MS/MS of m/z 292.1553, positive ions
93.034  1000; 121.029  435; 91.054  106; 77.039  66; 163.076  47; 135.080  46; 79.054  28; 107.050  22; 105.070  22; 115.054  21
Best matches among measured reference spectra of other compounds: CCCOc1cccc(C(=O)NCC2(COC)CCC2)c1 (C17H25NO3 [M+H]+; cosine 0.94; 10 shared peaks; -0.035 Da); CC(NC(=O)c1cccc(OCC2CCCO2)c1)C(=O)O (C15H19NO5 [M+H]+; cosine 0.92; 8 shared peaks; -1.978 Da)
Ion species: [M+H]+
Exact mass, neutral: 291.1471
Best-fit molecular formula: C16H21NO4
Key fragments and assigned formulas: 163.076 C10H11O2+; 135.080 C9H11O+; 121.029 C7H5O2+; 93.034 C6H5O+; 91.054 C7H7+; 77.039 C6H5+
Which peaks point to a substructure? 77.039 = phenyl
Resolved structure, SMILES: c1ccc(C(=O)N2CCC(C)(C(=O)O)C2)cc1OCCC
Instrument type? Bruker timsTOF Pro 2
Collision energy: 60 eV
